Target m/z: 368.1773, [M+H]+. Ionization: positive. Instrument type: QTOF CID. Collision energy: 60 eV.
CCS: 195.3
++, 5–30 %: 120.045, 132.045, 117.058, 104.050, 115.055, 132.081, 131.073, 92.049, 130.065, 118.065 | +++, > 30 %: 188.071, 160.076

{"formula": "C21H22FN3O2", "smiles": "O=C(c1ccc(N2CCCC2=O)cc1)N1CCN(c2ccccc2F)CC1", "name": "1-{4-[4-(2-fluorophenyl)piperazine-1-carbonyl]phenyl}pyrrolidin-2-one"}
